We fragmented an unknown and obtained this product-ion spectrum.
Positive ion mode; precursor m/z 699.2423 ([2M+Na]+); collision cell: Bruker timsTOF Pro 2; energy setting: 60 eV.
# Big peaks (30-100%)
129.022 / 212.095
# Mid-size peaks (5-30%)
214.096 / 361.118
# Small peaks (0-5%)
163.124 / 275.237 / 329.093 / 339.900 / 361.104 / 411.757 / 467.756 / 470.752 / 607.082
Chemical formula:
C14H19ClN6O2
Elucidated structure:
COC(=O)c1cn(C2CCCN(Cc3c(Cl)cnn3C)C2)nn1
Structure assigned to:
methyl 1-{1-[(4-chloro-1-methyl-1H-pyrazol-5-yl)methyl]piperidin-3-yl}-1H-1,2,3-triazole-4-carboxylate
